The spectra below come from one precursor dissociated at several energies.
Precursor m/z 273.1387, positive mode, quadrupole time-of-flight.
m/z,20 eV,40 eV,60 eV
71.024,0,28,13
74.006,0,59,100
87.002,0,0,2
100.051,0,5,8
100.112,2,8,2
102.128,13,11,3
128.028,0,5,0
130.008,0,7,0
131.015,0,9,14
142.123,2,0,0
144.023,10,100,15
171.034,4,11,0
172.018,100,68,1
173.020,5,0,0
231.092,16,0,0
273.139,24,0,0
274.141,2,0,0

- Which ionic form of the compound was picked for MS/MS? [M+H]+
- Candidate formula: C11H20N4O2S
- What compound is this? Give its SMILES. CC(C)N(C(=O)CSc1n[nH]c(=O)n1C)C(C)C
